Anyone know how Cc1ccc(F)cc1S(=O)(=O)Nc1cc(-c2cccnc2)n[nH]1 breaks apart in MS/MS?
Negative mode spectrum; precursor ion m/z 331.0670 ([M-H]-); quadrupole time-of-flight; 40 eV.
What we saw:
Minor [up to 5%]: 125.040 / 159.067 [C8H7N4-]
Dominant [over 30%]: 109.046 [C7H6F-] / 173.007
CCS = 173.6
